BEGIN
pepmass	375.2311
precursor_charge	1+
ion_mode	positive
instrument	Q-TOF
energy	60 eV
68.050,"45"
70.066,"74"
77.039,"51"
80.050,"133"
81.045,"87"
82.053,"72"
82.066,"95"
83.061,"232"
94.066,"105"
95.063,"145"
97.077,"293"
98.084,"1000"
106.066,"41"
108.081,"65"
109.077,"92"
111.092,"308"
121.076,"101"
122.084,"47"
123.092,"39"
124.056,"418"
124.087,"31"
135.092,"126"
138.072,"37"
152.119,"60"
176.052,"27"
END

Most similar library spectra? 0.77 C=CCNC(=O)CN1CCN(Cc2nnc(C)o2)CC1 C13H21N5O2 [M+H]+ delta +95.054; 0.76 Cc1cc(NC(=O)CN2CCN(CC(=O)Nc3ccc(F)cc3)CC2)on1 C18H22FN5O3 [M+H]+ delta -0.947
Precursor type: [M+H]+
Which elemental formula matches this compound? C19H27FN6O
What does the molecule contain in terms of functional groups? amide; tertiary amine; benzene ring; piperazine; aryl fluoride
Proposed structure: CC(C)(C)n1cc(CN2CCN(CC(=O)Nc3ccccc3F)CC2)nn1
